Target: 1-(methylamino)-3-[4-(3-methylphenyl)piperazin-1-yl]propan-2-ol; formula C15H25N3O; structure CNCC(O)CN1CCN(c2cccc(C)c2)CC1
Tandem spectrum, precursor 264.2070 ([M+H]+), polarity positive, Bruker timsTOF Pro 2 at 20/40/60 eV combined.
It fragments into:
strong (>30%): 189.139 [C12H17N2+] 233.165 [C14H21N2O+] 264.207 [C15H26N3O+]
medium (5-30%): 70.066 [C4H8N+] 88.076 [C4H10NO+] 91.055 [C7H7+] 118.066 [C8H8N+] 134.097 [C9H12N+] 146.097 [C10H12N+] 174.115 [C11H14N2+] 177.139 [C11H17N2+]
weak (<5%): 130.066 [C9H8N+] 132.081 [C9H10N+] 159.093 [C10H11N2+] 173.108 [C11H13N2+] 203.155 [C13H19N2+]
Ion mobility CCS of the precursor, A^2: 168.0
